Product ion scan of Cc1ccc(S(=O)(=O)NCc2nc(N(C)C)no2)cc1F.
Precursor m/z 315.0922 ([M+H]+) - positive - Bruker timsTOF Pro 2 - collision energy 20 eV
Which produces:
- Big peaks: 142.0854
- Mid-size peaks: 173.0065 [C7H6FO2S+] 315.0913 [C12H16FN4O3S+] 126.0665 [C5H8N3O+] 109.0446 [C7H6F+] 141.0789
- Small peaks: 202.0326
Ion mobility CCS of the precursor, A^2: 172.9
